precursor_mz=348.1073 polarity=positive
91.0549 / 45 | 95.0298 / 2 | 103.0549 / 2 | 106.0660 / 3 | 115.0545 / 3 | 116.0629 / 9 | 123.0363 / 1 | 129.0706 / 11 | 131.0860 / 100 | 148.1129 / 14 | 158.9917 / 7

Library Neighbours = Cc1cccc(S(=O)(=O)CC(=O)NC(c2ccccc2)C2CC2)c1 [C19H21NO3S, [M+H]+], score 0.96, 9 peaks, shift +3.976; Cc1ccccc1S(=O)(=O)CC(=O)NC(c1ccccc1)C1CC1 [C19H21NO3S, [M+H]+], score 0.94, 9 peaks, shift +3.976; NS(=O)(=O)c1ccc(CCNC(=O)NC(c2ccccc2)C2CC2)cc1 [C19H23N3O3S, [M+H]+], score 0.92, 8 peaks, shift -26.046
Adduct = [M+H]+
Neutral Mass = 347.0991
Formula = C18H18FNO3S
Precursor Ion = C18H19FNO3S+
Fragments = 158.9917 C6H4FO2S+, 131.0860 C10H11+, 115.0545 C9H7+
Smiles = O=C(CS(=O)(=O)c1ccccc1F)NC(c1ccccc1)C1CC1
Instrument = Bruker timsTOF Pro 2
Collision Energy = 40 eV
Ccs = 178.0
